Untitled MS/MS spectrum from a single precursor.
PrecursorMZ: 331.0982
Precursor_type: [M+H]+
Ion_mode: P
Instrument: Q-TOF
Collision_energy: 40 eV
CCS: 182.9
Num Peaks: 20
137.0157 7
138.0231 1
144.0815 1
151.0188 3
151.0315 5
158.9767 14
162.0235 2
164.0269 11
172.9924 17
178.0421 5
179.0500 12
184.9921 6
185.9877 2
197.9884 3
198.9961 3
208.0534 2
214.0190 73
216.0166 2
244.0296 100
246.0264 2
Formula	C15H20Cl2N2O2
Smiles	CCNC(=O)CCN1CCOC(c2ccc(Cl)c(Cl)c2)C1
